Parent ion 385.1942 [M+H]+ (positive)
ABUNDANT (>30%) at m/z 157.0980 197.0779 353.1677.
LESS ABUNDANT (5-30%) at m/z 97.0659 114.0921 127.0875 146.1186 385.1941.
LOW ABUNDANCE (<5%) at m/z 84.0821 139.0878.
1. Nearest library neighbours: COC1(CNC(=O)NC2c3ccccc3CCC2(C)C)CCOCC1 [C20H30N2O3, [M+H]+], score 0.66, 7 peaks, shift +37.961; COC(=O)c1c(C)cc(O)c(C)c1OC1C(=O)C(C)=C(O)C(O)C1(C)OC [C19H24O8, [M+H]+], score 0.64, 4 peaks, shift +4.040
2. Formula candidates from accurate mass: C14H32N4O4S2 (+1.1 ppm), C22H25F5 (-1.9 ppm), C19H26F2N2O4 (+2.2 ppm), C11H25FN8O6 (-3.1 ppm), C17H28N4O4S (+9.9 ppm); 78 CHNOPSFCl formulas within 10 ppm
3. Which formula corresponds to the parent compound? C19H26F2N2O4
4. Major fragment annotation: 353.1677 C18H23F2N2O3+; 197.0779 C11H11F2O+; 157.0980 C7H13N2O2+; 146.1186 C7H16NO2+; 127.0875 C6H11N2O+; 114.0921 C6H12NO+; 97.0659 C6H9O+
5. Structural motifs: methoxy; urea; benzene ring
6. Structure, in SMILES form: COC1(CNC(=O)NC2CCCc3cc(OC(F)F)ccc32)CCOCC1
7. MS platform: Bruker timsTOF Pro 2
8. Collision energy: 20 eV
9. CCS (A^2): 183.8
